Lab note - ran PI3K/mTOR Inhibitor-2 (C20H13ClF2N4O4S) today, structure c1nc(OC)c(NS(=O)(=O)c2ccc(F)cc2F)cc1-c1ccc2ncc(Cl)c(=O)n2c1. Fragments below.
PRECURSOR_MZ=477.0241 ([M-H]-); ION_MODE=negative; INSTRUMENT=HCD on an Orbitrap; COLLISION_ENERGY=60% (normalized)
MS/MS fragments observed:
over 30%	113.0205
5 to 30%	93.0142, 176.9825
up to 5%	157.0105, 314.0610, 377.0244
